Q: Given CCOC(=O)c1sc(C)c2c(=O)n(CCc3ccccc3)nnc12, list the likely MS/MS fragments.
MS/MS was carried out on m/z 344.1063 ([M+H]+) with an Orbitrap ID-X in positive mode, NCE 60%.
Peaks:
>30%:
105.0695 [C8H9+]
5-30%:
79.0538 [C6H7+]	91.0538 [C7H7+]	103.0538 [C8H7+]
<5%:
94.9946	95.0488	138.0004
